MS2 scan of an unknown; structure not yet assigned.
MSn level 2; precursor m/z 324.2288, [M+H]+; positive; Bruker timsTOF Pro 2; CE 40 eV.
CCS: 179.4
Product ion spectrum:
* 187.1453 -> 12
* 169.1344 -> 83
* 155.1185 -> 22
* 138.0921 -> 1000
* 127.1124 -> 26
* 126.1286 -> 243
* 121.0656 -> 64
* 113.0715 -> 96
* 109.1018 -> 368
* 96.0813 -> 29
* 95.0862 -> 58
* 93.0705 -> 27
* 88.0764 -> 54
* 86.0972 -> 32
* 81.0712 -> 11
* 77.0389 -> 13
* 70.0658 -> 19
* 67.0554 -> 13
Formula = C17H29N3O3
Smiles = CC1(C)CC(NC(=O)NC23CCCCC2NC(=O)C3)C(C)(C)O1
